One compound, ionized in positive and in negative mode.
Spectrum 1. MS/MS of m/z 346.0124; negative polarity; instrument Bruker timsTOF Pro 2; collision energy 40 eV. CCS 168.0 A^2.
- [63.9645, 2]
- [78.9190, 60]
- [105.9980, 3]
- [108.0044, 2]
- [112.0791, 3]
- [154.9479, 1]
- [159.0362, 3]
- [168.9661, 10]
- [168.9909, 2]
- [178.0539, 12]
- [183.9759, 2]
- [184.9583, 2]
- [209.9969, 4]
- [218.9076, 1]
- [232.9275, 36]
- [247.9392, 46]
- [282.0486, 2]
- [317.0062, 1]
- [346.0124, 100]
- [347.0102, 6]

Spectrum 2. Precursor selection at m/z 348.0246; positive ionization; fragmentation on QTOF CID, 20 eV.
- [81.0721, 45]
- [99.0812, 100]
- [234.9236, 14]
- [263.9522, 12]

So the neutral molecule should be 347.0197 from 346.0124 as [M-H]-; 347.0173 from 348.0246 as [M+H]+.
Identify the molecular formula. C13H18BrNO3S
Determine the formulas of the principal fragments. from the [M+H]+ precursor, 99.0812 C6H11O+
Structure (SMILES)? Cc1cc(Br)ccc1S(=O)(=O)NC(C)C1CCOC1
